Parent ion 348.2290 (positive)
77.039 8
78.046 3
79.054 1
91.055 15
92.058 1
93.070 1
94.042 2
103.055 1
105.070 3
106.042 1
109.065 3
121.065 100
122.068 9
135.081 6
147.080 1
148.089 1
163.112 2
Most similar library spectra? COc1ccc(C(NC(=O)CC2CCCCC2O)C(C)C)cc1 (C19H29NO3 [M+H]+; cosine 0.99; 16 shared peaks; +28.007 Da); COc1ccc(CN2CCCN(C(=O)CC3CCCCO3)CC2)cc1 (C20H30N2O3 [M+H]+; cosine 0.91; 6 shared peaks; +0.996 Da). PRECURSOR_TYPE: [M+H]+. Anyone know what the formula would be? C19H29N3O3. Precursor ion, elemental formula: C19H30N3O3+. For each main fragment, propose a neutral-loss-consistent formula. 121.065 C8H9O+; 105.070 C8H9+; 91.055 C7H7+; 77.039 C6H5+. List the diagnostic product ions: 91.055 = benzyl/tropylium; 77.039 = phenyl. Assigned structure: CCC1C(=O)NCCN1CC(=O)NC(c1ccc(OC)cc1)C(C)C. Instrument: Bruker timsTOF Pro 2. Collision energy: 60 eV. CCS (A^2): 190.4.
